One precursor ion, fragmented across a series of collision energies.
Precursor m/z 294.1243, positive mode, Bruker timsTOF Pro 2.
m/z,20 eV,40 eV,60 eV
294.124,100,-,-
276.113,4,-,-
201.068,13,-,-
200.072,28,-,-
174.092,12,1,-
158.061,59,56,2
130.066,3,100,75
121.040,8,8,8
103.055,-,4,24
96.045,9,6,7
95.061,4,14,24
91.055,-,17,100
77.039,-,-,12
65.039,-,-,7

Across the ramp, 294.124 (C17H16N3O2+) is the base peak at the low end and 91.055 (C7H7+) at the high end.
Ionized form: [M+H]+. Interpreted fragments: 200.072 C12H10NO2+; 174.092 C11H12NO+; 158.061 C10H8NO+; 130.066 C9H8N+; 95.061 C5H7N2+; 91.055 C7H7+; 77.039 C6H5+. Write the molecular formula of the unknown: C17H15N3O2. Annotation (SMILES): Cc1ccccc1-c1noc(C)c1C(=O)Nc1ccncc1.
